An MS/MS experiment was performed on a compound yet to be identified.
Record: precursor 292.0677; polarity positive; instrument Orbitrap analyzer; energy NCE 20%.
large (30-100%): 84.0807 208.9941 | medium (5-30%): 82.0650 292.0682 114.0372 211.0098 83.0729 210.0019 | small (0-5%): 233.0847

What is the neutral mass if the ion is [M+H]+? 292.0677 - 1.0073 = 291.0604 Da.
Taking C14H14ClN3S from the 25 candidates at 5 ppm (+2.5 ppm error, RDBE 9).
Key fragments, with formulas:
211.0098 C9H8ClN2S+, loss of C5H7N
210.0019 C9H7ClN2S+, loss of C5H8N
208.9941 C9H6ClN2S+, loss of C5H9N
84.0807 C5H10N+, loss of C9H5ClN2S
83.0729 C5H9N+, loss of C9H6ClN2S
82.0650 C5H8N+, loss of C9H7ClN2S
Substructure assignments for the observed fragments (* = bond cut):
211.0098 *Nc1nc(-c2ccc(Cl)cc2)cs1
210.0019 *Nc1nc(-c2ccc(Cl)cc2)cs1
208.9941 *Nc1nc(-c2ccc(Cl)cc2)cs1
84.0807 *N=C1CCCC1
We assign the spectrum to CPTH2, formula C14H14ClN3S, SMILES C1CCC(=NNc2nc(-c3ccc(Cl)cc3)cs2)C1.
Class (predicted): Thiazoles
